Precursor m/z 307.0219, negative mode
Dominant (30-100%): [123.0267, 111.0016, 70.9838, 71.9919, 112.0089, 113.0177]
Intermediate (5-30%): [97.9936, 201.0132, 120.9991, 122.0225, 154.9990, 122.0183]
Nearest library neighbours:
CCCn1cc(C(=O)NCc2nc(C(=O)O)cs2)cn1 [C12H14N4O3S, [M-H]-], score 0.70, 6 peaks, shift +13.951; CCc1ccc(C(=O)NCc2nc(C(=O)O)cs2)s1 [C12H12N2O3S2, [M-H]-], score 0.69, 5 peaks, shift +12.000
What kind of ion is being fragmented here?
[M-H]-
Formula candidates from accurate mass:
C13H12N2O3S2 (+0.8 ppm), C6H18ClN4O2PS2 (-1.8 ppm), C13H15ClF2S2 (+6.5 ppm), C7H17ClN2O5S2 (+7.9 ppm), C11H11F3N2OS2 (+8.7 ppm); 88 CHNOPSFCl formulas within 10 ppm
Chemical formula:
C13H12N2O3S2
Assigned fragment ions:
123.0267 C7H7S-, 120.9991 C6H3NS-, 113.0177 C4H5N2S-, 111.0016 C4H3N2S-
Suggested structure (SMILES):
O=C(O)c1csc(CNC(=O)c2sccc2C2CC2)n1
Structure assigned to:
2-{[(3-cyclopropylthiophen-2-yl)formamido]methyl}-1,3-thiazole-4-carboxylic acid
Instrument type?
Bruker timsTOF Pro 2
Collision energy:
60 eV
CCS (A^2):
169.3
